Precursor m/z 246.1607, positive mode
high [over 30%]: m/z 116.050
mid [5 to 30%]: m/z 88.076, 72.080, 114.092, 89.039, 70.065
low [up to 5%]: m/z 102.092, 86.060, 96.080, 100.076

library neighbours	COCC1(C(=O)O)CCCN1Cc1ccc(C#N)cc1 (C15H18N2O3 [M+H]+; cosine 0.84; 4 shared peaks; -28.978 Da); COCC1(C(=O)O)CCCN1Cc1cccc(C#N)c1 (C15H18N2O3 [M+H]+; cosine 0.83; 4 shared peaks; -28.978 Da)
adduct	[M+H]+
neutral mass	245.1528
formula	C14H19N3O
name	3-({[(4-methylmorpholin-2-yl)methyl]amino}methyl)benzonitrile
smiles	CN1CCOC(CNCc2cccc(C#N)c2)C1
instrument	Bruker timsTOF Pro 2
collision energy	40 eV
ccs	156.1
